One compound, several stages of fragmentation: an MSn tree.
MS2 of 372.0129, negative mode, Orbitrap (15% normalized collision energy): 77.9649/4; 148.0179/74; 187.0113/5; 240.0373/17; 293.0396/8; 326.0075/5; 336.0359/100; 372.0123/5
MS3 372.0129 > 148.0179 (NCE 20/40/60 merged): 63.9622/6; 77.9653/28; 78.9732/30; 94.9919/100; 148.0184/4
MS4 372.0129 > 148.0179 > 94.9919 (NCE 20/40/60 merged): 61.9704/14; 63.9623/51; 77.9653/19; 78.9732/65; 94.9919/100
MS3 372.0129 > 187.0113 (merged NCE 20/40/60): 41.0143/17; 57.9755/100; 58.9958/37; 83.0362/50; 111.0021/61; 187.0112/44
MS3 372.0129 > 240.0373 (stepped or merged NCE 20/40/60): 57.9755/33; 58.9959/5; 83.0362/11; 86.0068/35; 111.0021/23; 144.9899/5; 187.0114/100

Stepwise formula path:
C8H15ClN7O2S3- -(C5H9ClN4S2)-> C3H6N3O2S- -(C3H3N)-> H3N2O2S-
C8H15ClN7O2S3- -(C3H8ClN3O2S)-> C5H7N4S2-
C8H15ClN7O2S3- -(ClH5N2O2S)-> C8H10N5S2-
{"adduct": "[M+Cl]-", "formula": "C8H15N7O2S3", "name": "famotidine", "smiles": "NC(N)=Nc1nc(CSCCC(N)=NS(N)(=O)=O)cs1"}
